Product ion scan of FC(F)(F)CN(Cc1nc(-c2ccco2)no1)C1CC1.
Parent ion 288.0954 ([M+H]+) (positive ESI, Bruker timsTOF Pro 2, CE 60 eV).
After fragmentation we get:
68.049 7
79.028 2
80.049 4
81.051 2
82.066 6
83.011 100
92.031 6
107.026 3
110.022 72
112.037 13
152.069 10
CCS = 161.1
